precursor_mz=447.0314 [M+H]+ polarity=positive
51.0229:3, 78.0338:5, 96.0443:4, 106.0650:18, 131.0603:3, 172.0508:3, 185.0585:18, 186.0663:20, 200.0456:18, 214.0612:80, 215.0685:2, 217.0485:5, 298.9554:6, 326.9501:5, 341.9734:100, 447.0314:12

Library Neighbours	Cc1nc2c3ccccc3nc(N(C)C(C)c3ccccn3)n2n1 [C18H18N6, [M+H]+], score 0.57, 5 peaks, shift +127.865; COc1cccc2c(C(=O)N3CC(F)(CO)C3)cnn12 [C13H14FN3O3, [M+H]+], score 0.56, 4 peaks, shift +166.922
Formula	C18H15IN4O2
Fragments	341.9734 C11H9IN3O2+, 214.0612 C11H8N3O2+, 186.0663 C10H8N3O+
Smiles	COc1cc2c(cc1I)ncc1[nH]c(=O)n(C(C)c3ccccn3)c12
Instrument	Orbitrap ID-X, MSn scans merged into one pseudo-MS2
Collision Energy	NCE 20/30/40/60 merged
